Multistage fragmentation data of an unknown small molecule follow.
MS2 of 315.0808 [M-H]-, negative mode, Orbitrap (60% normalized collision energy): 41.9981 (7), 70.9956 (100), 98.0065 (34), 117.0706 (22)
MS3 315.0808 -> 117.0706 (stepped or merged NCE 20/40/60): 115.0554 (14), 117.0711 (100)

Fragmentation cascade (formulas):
C16H15N2O3S- -(C7H6N2O3S)-> C9H9-
{"formula": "C16H16N2O3S", "smiles": "Cc1ncsc1C(=O)N1CC(C(=O)O)C(c2ccccc2)C1", "name": "(3S,4R)-1-(4-methyl-1,3-thiazole-5-carbonyl)-4-phenylpyrrolidine-3-carboxylic acid"}
